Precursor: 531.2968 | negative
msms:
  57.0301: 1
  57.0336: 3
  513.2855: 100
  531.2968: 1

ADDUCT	[M-H]-
NEUTRAL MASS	532.3036
CANDIDATE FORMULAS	C30H44O8 (+0.9 ppm), C22H42FN8O4P (-1.9 ppm), C29H39F3N4O2 (+2.9 ppm); 98 CHNOPSFCl formulas within 5 ppm
FORMULA	C30H44O8
PRECURSOR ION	C30H43O8-
FRAGMENTS	513.2855 C30H41O7-
SMILES	CC(CC(=O)CC(C)C1CC(=O)C2(C)C3=C(C(=O)C(O)C12C)C1(C)CCC(O)C(C)(C)C1CC3O)C(=O)O
NAME	Ganoderic Acid G
MAIN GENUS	Ganoderma
INSTRUMENT	Orbitrap ID-X
COLLISION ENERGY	NCE 15%
